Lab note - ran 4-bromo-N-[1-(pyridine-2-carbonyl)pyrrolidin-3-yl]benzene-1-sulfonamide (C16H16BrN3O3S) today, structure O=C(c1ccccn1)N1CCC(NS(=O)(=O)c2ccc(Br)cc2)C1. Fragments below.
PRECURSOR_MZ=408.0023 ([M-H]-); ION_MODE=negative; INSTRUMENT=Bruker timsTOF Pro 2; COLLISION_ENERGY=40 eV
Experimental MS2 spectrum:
m/z=78.919 | height=26 / m/z=154.950 | height=18 / m/z=190.098 | height=3 / m/z=218.912 | height=100 / m/z=233.923 | height=56 / m/z=273.955 | height=24 / m/z=316.007 | height=3 / m/z=408.003 | height=42
Ion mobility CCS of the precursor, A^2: 184.3
